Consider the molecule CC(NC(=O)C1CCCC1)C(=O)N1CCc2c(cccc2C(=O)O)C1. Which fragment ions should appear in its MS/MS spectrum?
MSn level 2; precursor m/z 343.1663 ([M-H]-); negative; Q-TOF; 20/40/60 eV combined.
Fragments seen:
mass  relative abundance  ion
343.166  100  C19H23N2O4-
299.176  51  C18H23N2O2-
186.093  18  C12H12NO-
203.119  17  C12H15N2O-
166.086  12  C9H12NO2-
160.076  8  C10H10NO-
132.082  8  C9H10N-
252.044  6
CCS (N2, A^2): 196.6
